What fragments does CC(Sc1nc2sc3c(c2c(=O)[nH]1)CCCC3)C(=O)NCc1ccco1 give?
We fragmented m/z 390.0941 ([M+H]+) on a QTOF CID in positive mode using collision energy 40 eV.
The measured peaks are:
- SMALL PEAKS [≤ 5 %]: 267.043
- MID-SIZE PEAKS [5–30 %]: 81.033 [C5H5O+], 208.061, 265.046 [C12H13N2OS2+], 293.042 [C13H13N2O2S2+]
- BIG PEAKS [> 30 %]: 206.064
Ion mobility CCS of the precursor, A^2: 194.2
